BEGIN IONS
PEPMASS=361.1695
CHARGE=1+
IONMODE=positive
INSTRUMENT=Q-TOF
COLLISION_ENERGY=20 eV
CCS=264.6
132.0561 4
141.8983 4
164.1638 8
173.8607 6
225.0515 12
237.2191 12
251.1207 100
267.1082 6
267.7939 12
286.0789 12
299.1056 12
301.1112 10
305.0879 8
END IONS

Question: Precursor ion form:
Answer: [M+H]+
Question: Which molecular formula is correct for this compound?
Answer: C18H24N4O2S
Question: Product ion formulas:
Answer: 301.1112 C15H17N4OS+, 286.0789 C15H14N2O2S+, 251.1207 C13H19N2OS+
Question: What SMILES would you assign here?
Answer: CN1CCN(C(=O)C(C)(C)c2cccs2)CC1c1nc(C2CC2)no1
Question: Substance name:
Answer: 1-[3-(3-cyclopropyl-1,2,4-oxadiazol-5-yl)-4-methylpiperazin-1-yl]-2-methyl-2-(thiophen-2-yl)propan-1-one
